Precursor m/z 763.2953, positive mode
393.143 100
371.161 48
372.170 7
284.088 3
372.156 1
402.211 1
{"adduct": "[2M+Na]+", "formula": "C20H22N2O5", "fragments": "393.143 C20H22N2NaO5+", "instrument": "Bruker timsTOF Pro 2", "collision_energy": "40 eV", "ccs": "276.7"}
